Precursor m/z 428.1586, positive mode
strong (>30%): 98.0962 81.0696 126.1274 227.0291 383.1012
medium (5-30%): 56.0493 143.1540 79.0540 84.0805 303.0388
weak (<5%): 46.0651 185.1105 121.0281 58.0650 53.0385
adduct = [M+H]+
formula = C18H23F6N3S
fragments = 383.1012 C16H17F6N2S+, 227.0291 C9H5F6+, 126.1274 C8H16N+, 98.0962 C6H12N+, 81.0696 C6H9+
neutral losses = C2H7N (dimethylamine or ethylamine) to 383.1012
groups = tertiary amine, benzene ring, trifluoromethyl
smiles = C(F)(F)(F)c1cc(CNC(=S)NC2CCCCC2N(C)C)cc(C(F)(F)F)c1
instrument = Orbitrap ID-X
collision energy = NCE 60%
